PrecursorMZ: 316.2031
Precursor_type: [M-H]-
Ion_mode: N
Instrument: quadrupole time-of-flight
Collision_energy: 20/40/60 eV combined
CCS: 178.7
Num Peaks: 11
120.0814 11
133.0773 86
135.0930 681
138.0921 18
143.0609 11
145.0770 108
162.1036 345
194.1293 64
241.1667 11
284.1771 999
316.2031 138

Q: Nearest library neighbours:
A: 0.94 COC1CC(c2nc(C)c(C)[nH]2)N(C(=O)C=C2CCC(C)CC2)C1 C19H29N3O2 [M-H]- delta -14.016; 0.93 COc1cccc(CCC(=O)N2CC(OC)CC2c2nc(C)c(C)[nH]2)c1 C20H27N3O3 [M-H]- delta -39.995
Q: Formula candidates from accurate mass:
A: C18H27N3O2 (+0.2 ppm), C17H32ClNO2 (-5.6 ppm), C14H23N9 (+8.6 ppm); 11 CHNOPSFCl formulas within 10 ppm
Q: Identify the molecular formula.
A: C18H27N3O2
Q: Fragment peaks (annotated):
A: 284.1771 C17H22N3O-, 194.1293 C10H16N3O-, 162.1036 C9H12N3-, 145.0770 C9H9N2-, 135.0930 C8H11N2-, 133.0773 C8H9N2-
Q: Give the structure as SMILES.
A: COC1CC(c2nc(C)c(C)[nH]2)N(C(=O)C(C)=C2CCCC2)C1
